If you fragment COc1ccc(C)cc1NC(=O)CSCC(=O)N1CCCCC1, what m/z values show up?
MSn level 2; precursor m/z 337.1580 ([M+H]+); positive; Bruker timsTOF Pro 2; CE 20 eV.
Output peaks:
98.0967:3[C6H12N+] 172.0797:51[C8H14NOS+] 174.0761:3 200.0746:100[C9H14NO2S+] 202.0717:6 224.0740:3[C11H14NO2S+] 252.0690:2[C12H14NO3S+] 319.1488:2[C17H23N2O2S+] 337.1579:14[C17H25N2O3S+]
Collision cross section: 185.7
